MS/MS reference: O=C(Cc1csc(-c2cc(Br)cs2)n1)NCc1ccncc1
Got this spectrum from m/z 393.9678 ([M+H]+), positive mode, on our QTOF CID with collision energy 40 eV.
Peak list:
259.9029 1.000
109.0761 0.970 C6H9N2+
108.0685 0.946 C6H8N2+
257.9050 0.740 C8H5BrNS2+
92.0498 0.410 C6H6N+
80.0494 0.230 C5H6N+
107.0610 0.187 C6H7N2+
135.0561 0.184 C7H7N2O+
131.0600 0.111 C8H7N2+
285.9002 0.106 C9H5BrNOS2+
118.0532 0.100 C7H6N2+
70.9948 0.083
156.0679 0.078
377.9564 0.076
CCS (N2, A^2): 183.3
